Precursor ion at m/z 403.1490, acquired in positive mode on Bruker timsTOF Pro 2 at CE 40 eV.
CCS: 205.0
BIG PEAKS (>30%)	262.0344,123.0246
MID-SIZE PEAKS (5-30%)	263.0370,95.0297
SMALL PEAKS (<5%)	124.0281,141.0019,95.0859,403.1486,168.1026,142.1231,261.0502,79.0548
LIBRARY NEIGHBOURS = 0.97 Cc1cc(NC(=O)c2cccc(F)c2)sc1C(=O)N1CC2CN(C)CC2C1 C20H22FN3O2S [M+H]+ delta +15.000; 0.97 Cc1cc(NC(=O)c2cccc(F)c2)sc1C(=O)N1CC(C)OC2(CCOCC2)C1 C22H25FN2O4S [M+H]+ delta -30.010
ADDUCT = [M+H]+
NEUTRAL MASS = 402.1413
CANDIDATE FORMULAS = C21H23FN2O3S (+0.9 ppm), C14H29ClFN4O2PS (-1.0 ppm), C18H22ClF3N4O (-4.2 ppm), C18H27FN2O3S2 (-7.4 ppm), C17H27Cl2F3N2O (-8.8 ppm); 159 CHNOPSFCl formulas within 10 ppm
FORMULA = C21H23FN2O3S
SMILES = Cc1cc(NC(=O)c2cccc(F)c2)sc1C(=O)N1CC(C2CCOCC2)C1
